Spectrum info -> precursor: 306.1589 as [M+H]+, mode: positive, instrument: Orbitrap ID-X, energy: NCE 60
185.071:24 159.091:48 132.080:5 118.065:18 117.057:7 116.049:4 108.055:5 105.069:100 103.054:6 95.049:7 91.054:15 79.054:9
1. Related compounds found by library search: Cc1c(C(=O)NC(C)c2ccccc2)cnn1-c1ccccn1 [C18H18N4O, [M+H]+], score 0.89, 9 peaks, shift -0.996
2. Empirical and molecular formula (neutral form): C19H19N3O
3. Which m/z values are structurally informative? 91.054 = benzyl/tropylium
4. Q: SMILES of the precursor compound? Cc1cc(C(=O)NC(C)c2ccccc2)n(-c2ccccc2)n1
